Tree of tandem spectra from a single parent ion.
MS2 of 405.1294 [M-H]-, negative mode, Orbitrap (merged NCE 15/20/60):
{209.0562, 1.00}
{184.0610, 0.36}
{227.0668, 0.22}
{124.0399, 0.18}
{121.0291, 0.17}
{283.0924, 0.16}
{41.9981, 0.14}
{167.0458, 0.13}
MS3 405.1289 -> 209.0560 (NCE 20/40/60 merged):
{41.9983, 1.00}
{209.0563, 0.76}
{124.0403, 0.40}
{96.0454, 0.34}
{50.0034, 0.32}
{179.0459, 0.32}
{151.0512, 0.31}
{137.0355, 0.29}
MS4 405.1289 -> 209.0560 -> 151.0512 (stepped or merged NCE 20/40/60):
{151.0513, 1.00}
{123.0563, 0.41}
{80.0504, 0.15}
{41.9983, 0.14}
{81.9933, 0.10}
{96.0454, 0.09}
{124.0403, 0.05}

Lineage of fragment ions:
C19H21N2O8- -(C10H12O4)-> C9H9N2O4- -(C2H2O2)-> C7H7N2O2-
- Chemical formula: C19H22N2O8
- Assigned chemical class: Benzenoids > Benzene and substituted derivatives > Benzoic acids and derivatives
- State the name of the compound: Bicyclomycin benzoate
- Candidate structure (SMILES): C12(C(O)C(C)(O)COC(=O)c3ccccc3)NC(=O)C(O)(NC1=O)C(=C)CCO2
